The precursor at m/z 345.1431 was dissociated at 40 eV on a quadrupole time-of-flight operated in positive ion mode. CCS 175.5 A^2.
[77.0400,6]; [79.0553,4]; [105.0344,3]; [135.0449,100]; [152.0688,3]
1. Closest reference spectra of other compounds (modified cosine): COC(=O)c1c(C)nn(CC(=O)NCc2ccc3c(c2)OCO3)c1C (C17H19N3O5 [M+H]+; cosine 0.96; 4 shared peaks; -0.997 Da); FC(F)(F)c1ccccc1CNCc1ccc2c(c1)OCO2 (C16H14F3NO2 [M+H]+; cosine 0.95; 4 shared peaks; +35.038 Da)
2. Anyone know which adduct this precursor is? [M+H]+
3. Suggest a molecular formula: C16H19F3N2O3
4. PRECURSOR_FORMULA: C16H20F3N2O3+
5. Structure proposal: CC(=O)N1CC(NCc2cccc3c2OCO3)CCC1C(F)(F)F
